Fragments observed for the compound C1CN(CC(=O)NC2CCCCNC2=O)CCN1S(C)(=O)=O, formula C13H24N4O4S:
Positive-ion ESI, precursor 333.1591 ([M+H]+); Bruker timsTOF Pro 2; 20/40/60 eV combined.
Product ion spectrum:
177.0698;100%
333.1599;35%
97.0760;17%
179.0666;6%
83.0600;4%
Ion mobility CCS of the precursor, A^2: 182.6
